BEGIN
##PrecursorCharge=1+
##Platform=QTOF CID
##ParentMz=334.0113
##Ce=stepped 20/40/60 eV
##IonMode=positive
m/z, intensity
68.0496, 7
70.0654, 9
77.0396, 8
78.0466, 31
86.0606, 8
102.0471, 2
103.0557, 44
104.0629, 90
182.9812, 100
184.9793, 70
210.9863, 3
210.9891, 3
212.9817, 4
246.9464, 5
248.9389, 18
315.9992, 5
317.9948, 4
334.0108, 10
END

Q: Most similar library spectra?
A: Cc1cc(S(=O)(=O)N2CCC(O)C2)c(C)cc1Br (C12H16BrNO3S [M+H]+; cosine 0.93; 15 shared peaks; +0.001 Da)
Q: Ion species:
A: [M+H]+
Q: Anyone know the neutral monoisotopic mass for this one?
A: 333.0034
Q: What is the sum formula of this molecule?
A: C12H16BrNO3S
Q: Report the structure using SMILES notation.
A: Cc1cc(Br)cc(C)c1S(=O)(=O)N1CCC(O)C1
